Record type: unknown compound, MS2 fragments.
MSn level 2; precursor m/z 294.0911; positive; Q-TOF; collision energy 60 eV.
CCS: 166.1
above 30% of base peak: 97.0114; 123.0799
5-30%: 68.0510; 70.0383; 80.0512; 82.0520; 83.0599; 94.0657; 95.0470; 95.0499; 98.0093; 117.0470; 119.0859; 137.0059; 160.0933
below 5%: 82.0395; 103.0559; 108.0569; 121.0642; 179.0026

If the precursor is [M+H]+, then M = 294.0911 - 1.0073 = 293.0838 Da.
Candidates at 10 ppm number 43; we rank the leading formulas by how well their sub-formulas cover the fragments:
C13H15N3O3S +1.4 ppm, 100%
C10H13F2N3O5 +5.1 ppm, 100%
C8H10F3N7O2 -3.4 ppm, 99%
Fragment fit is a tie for C13H15N3O3S and C10H13F2N3O5. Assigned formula C13H15N3O3S (+1.4 ppm, RDBE 8).
Given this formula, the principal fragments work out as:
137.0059 C7H5OS+, loss of C6H11N3O2
108.0569 C5H6N3+, loss of C8H10O3S
97.0114 C5H5S+, loss of C8H11N3O3
95.0499 C6H7O+, loss of C7H9N3O2S
70.0383 C2H4N3+, loss of C11H12O3S
The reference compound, COc1ccccc1S(=O)(=O)Cc1nc(C2CC2)n[nH]1, has the formula C13H15N3O3S.
